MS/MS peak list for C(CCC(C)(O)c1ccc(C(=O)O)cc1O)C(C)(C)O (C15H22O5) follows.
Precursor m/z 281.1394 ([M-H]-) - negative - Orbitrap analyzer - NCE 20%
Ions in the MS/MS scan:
(281.1378 m/z, 100) (137.0242 m/z, 13) (93.0344 m/z, 3) (179.0346 m/z, 2) (263.1276 m/z, 2)
